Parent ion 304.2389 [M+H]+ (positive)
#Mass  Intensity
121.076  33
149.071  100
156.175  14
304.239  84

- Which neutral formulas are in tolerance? C18H29N3O (+1.9 ppm), C15H30FN3O2 (-1.9 ppm), C11H26FN9 (+6.9 ppm); 6 CHNOPSFCl formulas within 10 ppm
- What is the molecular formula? C18H29N3O
- Structure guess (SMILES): CCCC1(CCC)CCCN1C(=O)CCc1ccnc(C)n1
- Instrument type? Bruker timsTOF Pro 2
- Energy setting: 20 eV
- CCS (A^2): 176.9
